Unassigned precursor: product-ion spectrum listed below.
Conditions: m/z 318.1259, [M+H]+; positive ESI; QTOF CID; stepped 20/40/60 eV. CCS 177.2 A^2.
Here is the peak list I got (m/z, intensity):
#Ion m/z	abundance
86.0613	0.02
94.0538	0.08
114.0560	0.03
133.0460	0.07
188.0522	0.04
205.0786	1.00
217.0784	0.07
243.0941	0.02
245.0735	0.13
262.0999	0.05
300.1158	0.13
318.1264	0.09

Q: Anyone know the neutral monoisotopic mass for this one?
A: 317.1176
Q: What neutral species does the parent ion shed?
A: H2O (water) to 300.1158
Q: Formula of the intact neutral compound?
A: C16H16FN3O3
Q: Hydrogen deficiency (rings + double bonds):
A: 10
Q: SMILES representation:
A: CCC(=O)NCC(=O)Nc1ccc(Oc2ccc(F)cc2)cn1
